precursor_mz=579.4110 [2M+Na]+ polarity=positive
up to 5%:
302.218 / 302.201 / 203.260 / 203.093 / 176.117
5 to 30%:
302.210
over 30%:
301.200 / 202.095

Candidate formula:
C15H26N4O
Which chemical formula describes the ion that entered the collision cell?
C30H52N8NaO2+
Key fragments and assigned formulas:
301.200 C15H26N4NaO+; 202.095 C9H13N3NaO+; 176.117 C8H15N3Na+
Functional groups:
urea; imidazole
Annotation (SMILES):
CC(C)Cn1ccnc1CNC(=O)NC1CCCC1C
What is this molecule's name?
1-(2-methylcyclopentyl)-3-{[1-(2-methylpropyl)-1H-imidazol-2-yl]methyl}urea
Instrument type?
Bruker timsTOF Pro 2
CE:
60 eV
CCS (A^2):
253.4
